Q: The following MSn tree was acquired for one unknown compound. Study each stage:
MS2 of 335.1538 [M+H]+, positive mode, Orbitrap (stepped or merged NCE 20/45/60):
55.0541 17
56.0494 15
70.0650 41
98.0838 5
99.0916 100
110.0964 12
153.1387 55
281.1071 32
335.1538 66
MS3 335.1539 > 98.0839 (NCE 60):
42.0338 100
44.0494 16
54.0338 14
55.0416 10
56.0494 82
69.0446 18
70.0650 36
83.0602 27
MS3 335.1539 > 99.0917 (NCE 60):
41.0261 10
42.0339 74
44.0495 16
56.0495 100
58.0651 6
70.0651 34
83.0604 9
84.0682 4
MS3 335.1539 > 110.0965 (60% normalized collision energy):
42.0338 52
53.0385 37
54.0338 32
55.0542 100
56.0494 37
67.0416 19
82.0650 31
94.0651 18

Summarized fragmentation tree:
C16H23N4O2S+ -(C11H13N2O2S)-> C5H10N2+
C16H23N4O2S+ -(C11H12N2O2S)-> C5H11N2+
C16H23N4O2S+ -(C9H11N3O2S)-> C7H12N+
FORMULA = C16H22N4O2S
SMILES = O=S1(=O)N=C(CN2CCN(CC3CC3)CC2)Nc2ccccc21
